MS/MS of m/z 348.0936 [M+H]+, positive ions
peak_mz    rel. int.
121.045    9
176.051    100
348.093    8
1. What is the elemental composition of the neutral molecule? C15H14FN5O2S
2. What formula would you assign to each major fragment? 176.051 C10H7FNO+
3. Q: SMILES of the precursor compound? Cc1nnc(SCc2ncc(-c3cccc(F)c3)o2)n1CC(N)=O
4. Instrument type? Bruker timsTOF Pro 2
5. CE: 20 eV
6. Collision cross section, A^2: 182.9
